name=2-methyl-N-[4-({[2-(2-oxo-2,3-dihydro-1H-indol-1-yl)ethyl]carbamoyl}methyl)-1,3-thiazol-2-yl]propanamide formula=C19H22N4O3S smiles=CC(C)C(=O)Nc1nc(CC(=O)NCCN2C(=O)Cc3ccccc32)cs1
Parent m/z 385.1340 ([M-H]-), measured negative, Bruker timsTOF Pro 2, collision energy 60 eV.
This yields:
68.003 ... 2, 103.023 ... 9, 111.057 ... 100, 113.018 ... 16, 131.038 ... 2, 132.046 ... 6, 144.045 ... 3, 175.088 ... 5
CCS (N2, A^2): 185.1
